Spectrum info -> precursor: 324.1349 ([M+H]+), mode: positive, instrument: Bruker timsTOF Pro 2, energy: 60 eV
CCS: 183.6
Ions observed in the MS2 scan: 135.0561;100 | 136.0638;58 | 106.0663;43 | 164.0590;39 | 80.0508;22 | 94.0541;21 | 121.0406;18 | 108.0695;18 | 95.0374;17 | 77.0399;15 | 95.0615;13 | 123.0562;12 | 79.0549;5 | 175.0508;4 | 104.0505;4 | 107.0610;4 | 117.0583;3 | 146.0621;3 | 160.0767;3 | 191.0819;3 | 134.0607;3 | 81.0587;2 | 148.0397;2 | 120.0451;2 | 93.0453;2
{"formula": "C18H17N3O3", "smiles": "O=C1COc2cc(NC3CCN(c4ccccc4)C3=O)ccc2N1"}
